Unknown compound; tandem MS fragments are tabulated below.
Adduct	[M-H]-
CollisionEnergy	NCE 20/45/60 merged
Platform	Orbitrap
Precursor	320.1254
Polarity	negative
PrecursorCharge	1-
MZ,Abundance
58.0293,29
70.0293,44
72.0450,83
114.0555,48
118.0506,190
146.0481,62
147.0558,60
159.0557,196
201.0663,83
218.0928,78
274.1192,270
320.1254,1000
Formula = C15H19N3O5
Smiles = CC(O)(CNC(=O)CCCc1ccc2[nH]c(=O)[nH]c2c1)C(=O)O
